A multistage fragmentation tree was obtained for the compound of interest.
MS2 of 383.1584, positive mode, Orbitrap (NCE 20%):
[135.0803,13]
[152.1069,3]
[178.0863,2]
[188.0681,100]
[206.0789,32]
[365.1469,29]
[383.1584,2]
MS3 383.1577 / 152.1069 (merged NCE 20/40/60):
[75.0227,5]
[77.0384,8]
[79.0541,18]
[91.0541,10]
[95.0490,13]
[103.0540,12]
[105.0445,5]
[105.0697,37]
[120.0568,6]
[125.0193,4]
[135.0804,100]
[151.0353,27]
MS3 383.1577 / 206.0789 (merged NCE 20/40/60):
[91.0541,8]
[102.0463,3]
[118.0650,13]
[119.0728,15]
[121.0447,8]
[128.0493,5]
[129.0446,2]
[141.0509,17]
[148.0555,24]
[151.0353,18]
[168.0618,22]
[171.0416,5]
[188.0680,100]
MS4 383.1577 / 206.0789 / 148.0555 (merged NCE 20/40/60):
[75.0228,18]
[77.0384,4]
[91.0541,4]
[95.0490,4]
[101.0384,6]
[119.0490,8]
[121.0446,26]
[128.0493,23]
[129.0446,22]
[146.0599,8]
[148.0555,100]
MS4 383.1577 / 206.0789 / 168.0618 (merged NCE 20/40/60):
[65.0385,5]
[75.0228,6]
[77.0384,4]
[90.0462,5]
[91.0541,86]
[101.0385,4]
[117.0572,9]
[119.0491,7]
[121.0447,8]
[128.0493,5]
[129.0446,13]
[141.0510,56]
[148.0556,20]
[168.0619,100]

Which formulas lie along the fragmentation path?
C19H22F3N2O3+, minus C10H8F3NO2 gives C9H14NO+
C19H22F3N2O3+, minus C10H11NO2 gives C9H11F3NO+, minus F2H4O gives C9H7FN+
C19H22F3N2O3+, minus C10H11NO2 gives C9H11F3NO+, minus FH3O gives C9H8F2N+
What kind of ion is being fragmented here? [M+H]+. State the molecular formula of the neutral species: C19H21F3N2O3. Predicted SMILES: COc1ccc(CCNC(=O)NCC(O)c2ccc(C(F)(F)F)cc2)cc1.
